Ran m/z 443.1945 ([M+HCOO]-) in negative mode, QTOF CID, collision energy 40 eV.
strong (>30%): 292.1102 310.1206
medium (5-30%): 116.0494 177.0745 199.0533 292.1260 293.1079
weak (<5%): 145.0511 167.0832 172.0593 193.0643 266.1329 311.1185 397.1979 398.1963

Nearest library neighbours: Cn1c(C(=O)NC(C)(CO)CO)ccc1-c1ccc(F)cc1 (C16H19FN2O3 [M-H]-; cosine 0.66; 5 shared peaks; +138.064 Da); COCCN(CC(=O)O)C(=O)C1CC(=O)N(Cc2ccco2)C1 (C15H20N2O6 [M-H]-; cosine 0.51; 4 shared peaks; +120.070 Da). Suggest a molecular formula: C21H26N4O4. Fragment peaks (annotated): 310.1206 C17H16N3O3-; 292.1102 C17H14N3O2-; 199.0533 C11H7N2O2-. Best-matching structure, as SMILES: [nH]1c(C(=O)NCC(=O)N2CCCCC2C(=O)N2CCOCC2)cc2ccccc12.
